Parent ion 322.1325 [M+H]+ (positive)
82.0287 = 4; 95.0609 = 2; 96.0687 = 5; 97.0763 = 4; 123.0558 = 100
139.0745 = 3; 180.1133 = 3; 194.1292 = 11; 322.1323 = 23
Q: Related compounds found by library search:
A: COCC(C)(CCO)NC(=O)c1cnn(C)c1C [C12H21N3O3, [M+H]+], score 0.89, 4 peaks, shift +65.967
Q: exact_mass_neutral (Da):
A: 321.1244
Q: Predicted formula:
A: C16H20ClN3O2
Q: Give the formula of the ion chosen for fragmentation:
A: C16H21ClN3O2+
Q: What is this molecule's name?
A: N-[2-(2-chlorophenoxy)butyl]-1,3-dimethyl-1H-pyrazole-4-carboxamide
Q: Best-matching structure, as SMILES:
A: CCC(CNC(=O)c1cn(C)nc1C)Oc1ccccc1Cl
Q: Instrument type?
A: Bruker timsTOF Pro 2
Q: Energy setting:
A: 20/40/60 eV combined
Q: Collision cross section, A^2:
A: 177.0
